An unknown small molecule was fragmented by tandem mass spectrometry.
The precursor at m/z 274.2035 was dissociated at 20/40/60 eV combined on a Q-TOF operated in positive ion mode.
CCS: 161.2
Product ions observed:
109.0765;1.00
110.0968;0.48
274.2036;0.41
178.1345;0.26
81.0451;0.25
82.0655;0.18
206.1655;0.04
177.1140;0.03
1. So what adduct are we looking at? [M+H]+
2. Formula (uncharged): C15H23N5
3. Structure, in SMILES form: CCn1ccnc1CN1CCCCC1Cn1cccn1
